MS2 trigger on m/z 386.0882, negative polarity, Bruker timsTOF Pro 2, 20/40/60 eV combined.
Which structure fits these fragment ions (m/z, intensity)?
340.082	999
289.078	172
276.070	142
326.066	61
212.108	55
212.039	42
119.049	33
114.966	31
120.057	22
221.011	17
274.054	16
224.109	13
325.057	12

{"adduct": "[M+HCOO]-", "candidate_formulas": "C16H17F2NO3S (+0.8 ppm), C19H19NOS2 (-2.4 ppm), C13H24ClNO3S2 (+4.1 ppm), C10H20ClN5O4S (-7.2 ppm); 81 CHNOPSFCl formulas within 10 ppm", "formula": "C16H17F2NO3S", "precursor_ion": "C17H18F2NO5S-", "smiles": "COc1cc(C(C)Nc2ccccc2)ccc1S(=O)(=O)C(F)F"}
